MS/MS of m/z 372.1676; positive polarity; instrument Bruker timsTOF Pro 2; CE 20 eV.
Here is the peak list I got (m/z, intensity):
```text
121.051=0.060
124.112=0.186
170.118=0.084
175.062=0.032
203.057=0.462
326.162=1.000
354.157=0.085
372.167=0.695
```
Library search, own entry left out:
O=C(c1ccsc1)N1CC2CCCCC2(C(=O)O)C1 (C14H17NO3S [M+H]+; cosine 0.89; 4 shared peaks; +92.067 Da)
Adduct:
[M+H]+
Determine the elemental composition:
C18H21N5O4
For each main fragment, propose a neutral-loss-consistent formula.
354.157 C18H20N5O3+, 326.162 C17H20N5O2+, 203.057 C9H7N4O2+, 175.062 C8H7N4O+, 170.118 C9H16NO2+, 124.112 C8H14N+, 121.051 C5H5N4+
In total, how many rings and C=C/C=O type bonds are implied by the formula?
11
Enter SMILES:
O=C(O)C1CC2CCCCC2N1C(=O)CCc1nc(-c2ncccn2)no1
